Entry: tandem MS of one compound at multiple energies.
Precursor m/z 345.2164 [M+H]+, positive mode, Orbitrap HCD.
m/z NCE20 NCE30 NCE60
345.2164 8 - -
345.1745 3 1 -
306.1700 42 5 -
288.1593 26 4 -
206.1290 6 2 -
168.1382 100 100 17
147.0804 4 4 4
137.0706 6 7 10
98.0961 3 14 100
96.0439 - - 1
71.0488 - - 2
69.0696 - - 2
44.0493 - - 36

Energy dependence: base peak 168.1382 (C10H18NO+) at low CE -> 98.0961 (C6H12N+) at high CE.
What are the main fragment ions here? 288.1593 C17H22NO3+, 168.1382 C10H18NO+, 98.0961 C6H12N+, 44.0493 C2H6N+. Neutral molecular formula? C20H28N2O3. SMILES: CCCC(=O)N1CCCC(COc2ccc(C(=O)NC3CC3)cc2)C1. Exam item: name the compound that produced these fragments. 4-[(1-BUTANOYLPIPERIDIN-3-YL)METHOXY]-N-CYCLOPROPYLBENZAMIDE.
